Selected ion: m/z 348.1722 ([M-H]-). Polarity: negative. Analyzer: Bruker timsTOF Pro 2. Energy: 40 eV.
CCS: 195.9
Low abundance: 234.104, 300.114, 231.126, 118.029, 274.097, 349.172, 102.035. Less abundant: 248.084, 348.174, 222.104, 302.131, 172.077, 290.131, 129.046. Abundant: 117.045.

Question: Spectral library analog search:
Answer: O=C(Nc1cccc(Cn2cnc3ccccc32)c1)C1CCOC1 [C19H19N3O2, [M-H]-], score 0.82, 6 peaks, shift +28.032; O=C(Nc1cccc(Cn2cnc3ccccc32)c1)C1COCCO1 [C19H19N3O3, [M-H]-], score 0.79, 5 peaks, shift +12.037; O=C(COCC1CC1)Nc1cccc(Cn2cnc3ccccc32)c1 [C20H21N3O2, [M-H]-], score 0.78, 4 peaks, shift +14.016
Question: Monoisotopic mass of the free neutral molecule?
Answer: 349.1790
Question: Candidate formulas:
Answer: C14H28F4NO2P (+0.3 ppm), C21H23N3O2 (+1.3 ppm), C20H28ClNO2 (-4.0 ppm), C15H28ClN3O4 (+7.6 ppm), C17H19N9 (+9.0 ppm); 39 CHNOPSFCl formulas within 10 ppm
Question: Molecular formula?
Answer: C21H23N3O2
Question: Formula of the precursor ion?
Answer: C21H22N3O2-
Question: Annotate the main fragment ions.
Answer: 248.084 C15H10N3O-, 222.104 C14H12N3-, 117.045 C7H5N2-
Question: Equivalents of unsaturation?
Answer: 12
Question: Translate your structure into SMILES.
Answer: CCOCC1(C(=O)Nc2cccc(Cn3cnc4ccccc43)c2)CC1
Question: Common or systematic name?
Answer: N-{3-[(1H-1,3-benzodiazol-1-yl)methyl]phenyl}-1-(ethoxymethyl)cyclopropane-1-carboxamide
